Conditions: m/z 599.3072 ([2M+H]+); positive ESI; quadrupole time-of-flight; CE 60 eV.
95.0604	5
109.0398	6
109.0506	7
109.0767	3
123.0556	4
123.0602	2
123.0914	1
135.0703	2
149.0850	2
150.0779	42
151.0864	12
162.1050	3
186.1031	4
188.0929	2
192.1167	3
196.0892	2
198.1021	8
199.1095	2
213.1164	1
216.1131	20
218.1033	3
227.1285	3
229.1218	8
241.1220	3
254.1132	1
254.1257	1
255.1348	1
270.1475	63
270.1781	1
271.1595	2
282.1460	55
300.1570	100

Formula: C14H17N7O
Fragments: 300.1570 C14H18N7O+, 282.1460 C14H16N7+, 270.1475 C13H16N7+, 151.0864 C8H11N2O+, 150.0779 C6H8N5+
Smiles: C1COC(c2ccnn2C)C1Nc1cc(C)nc2ncnn12
